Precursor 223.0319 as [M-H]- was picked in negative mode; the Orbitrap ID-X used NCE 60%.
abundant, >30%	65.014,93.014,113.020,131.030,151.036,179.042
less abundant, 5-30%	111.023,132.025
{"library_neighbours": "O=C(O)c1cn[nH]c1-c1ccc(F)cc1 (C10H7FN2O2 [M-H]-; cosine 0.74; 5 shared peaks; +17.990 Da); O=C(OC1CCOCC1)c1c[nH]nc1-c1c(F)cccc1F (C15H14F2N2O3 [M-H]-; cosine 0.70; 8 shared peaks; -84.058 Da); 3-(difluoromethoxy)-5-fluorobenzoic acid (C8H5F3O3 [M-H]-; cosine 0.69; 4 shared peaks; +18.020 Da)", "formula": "C10H6F2N2O2", "rdbe": "8", "smiles": "O=C(O)c1cn[nH]c1-c1c(F)cccc1F", "name": "3-(2,6-difluorophenyl)-1H-pyrazole-4-carboxylic acid"}
